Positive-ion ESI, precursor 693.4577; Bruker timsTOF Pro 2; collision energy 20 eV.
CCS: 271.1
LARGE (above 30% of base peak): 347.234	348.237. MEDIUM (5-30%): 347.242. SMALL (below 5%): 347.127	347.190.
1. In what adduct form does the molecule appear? [2M+H]+
2. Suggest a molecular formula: C20H30N2O3
3. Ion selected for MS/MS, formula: C40H61N4O6+
